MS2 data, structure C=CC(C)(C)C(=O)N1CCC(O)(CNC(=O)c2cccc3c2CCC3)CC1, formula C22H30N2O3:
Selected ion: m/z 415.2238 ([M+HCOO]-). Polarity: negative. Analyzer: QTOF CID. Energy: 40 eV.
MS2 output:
'112.077' '11.2'
'160.077' '42.6'
'174.092' '13.0'
'190.124' '14.5'
'228.103' '29.8'
'351.208' '16.8'
'369.220' '100.0'
